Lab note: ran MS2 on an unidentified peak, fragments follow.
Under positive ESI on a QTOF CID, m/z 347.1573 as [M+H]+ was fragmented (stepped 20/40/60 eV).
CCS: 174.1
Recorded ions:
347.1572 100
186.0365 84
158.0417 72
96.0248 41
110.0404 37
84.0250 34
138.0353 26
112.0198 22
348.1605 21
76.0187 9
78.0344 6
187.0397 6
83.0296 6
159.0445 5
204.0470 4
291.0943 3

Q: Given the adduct [M+H]+, what is the neutral mass? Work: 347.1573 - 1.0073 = 346.1500 Da.
Of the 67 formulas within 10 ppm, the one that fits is C19H20F2N2O2 (+2.1 ppm, RDBE 10).
Fragments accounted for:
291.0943 C15H13F2N2O2+, loss of C4H8
186.0365 C8H6F2NO2+, loss of C11H15N
158.0417 C7H6F2NO+, loss of C12H15NO
138.0353 C7H5FNO+, loss of C12H16FNO
110.0404 C6H5FN+, loss of C13H16FNO2
78.0344 C5H4N+, loss of C14H17F2NO2
76.0187 C5H2N+, loss of C14H19F2NO2
These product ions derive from CC1(C)CCN(C(=O)c2ncccc2OCC(F)F)c2ccccc21, molecular formula C19H20F2N2O2.
